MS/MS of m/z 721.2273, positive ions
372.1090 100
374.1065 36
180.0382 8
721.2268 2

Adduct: [2M+Na]+
Formula: C17H20ClN3O3
Fragments: 180.0382 C5H7N3NaO3+
Smiles: O=C(CN1C(=O)CNC1=O)NC1(c2ccc(Cl)cc2)CCCCC1
Instrument: Bruker timsTOF Pro 2
Collision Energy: 20/40/60 eV combined
Ccs: 251.3
